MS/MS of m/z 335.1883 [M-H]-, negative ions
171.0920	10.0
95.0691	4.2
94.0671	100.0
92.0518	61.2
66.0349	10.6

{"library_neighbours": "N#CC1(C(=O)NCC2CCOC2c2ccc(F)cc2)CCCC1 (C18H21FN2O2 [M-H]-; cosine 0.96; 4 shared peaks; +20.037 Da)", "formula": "C20H24N4O", "fragments": "171.0920 C11H11N2-, 94.0671 C6H8N-, 92.0518 C6H6N-, 66.0349 C4H4N-", "smiles": "Cc1cc(C)n(-c2ccc(C(C)NC(=O)C3(C#N)CCCC3)cc2)n1", "instrument": "Bruker timsTOF Pro 2", "collision_energy": "40 eV", "ccs": "195.1"}
